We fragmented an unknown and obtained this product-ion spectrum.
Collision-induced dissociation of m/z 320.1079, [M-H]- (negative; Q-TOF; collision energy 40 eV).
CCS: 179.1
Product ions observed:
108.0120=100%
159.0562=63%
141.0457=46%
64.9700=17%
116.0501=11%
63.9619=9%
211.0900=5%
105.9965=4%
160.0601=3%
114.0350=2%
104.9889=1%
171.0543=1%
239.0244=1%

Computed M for [M-H]-: 320.1079 + 1.0073 = 321.1152
10 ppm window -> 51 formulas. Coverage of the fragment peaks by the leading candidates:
C7H21ClFN7O2S +0.5 ppm, 100%
C15H19N3O3S +1.4 ppm, 98%
C13H24NO4PS -3.7 ppm, 99%
C11H23F3NO2PS +3.9 ppm, 93%
C16H20NO4P +6.8 ppm, 90%
Tie-break: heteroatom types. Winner C15H19N3O3S (+1.4 ppm, RDBE 8); runner-up C7H21ClFN7O2S needs more element kinds.
Interpretation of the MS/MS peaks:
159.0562 C9H7N2O-, loss of C6H11NO2S
141.0457 C9H5N2-, loss of C6H13NO3S
116.0501 C8H6N-, loss of C7H12N2O3S
108.0120 C2H6NO2S-, loss of C13H12N2O
105.9965 C2H4NO2S-, loss of C13H14N2O
64.9700 HO2S-, loss of C15H17N3O
63.9619 O2S-, loss of C15H18N3O
Matched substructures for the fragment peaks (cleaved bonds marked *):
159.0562 *N(*)C(=O)c1cccc2cc[nH]c12
116.0501 *c1cccc2cc[nH]c12
108.0120 *S(=O)(=O)NCC
105.9965 *S(=O)(=O)NCC
On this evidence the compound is N-ethyl-1-(1H-indole-7-carbonyl)pyrrolidine-3-sulfonamide (C15H19N3O3S), SMILES CCNS(=O)(=O)C1CCN(C(=O)c2cccc3cc[nH]c23)C1.
The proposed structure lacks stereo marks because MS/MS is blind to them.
